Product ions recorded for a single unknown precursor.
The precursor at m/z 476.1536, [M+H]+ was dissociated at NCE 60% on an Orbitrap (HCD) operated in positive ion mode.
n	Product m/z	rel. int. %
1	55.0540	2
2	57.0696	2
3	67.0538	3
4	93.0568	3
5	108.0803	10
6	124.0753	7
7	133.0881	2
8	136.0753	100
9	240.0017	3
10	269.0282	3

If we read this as [M+H]+, the neutral should be 476.1536 - 1.0073 = 475.1463 Da.
The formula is C23H30BrN3O3 (-1.5 ppm, RDBE 10).
With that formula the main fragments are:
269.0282 C11H14BrN2O+, loss of C12H17NO2
240.0017 C10H11BrNO+, loss of C13H20N2O2
136.0753 C8H10NO+, loss of C15H21BrN2O2
124.0753 C7H10NO+, loss of C16H21BrN2O2
108.0803 C7H10N+, loss of C16H21BrN2O3
67.0538 C5H7+, loss of C18H24BrN3O3
Fragment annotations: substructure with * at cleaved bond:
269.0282 *CNC(=O)c1cc(Br)cc(N(*)CC)c1C
240.0017 *C(=O)c1cc(Br)cc(N(*)CC)c1C
136.0753 *Cc1c(C)cc(C)[nH]c1=O
124.0753 *c1c(C)cc(C)[nH]c1=O
Structure: CCN(c1cc(Br)cc(C(=O)NCc2c(C)cc(C)[nH]c2=O)c1C)C1CCOCC1 (C23H30BrN3O3).
